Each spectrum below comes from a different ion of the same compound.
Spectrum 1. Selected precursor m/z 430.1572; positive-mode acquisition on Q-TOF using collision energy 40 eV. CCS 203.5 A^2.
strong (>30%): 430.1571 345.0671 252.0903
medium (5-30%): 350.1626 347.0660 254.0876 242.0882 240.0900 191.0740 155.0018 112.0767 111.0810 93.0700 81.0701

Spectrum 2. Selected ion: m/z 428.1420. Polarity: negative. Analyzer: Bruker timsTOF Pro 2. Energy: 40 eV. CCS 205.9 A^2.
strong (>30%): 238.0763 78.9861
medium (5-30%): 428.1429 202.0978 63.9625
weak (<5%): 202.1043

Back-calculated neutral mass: 429.1499 from 430.1572 as [M+H]+, 429.1493 from 428.1420 as [M-H]-.
Elemental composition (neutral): C19H28ClN3O4S
Determine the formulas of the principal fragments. from the [M-H]- precursor, 238.0763 C11H13ClN3O-; 202.0978 C11H12N3O-; 78.9861 CH3O2S-; 63.9625 O2S-
In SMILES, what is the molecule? CS(=O)(=O)CC1(CNc2ncc(C(=O)N3CCCCC3)cc2Cl)CCOCC1
